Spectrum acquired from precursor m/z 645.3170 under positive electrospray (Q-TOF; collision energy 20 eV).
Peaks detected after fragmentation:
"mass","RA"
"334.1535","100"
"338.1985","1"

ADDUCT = [2M+Na]+
FORMULA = C18H21N3O2
FRAGMENTS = 334.1535 C18H21N3NaO2+
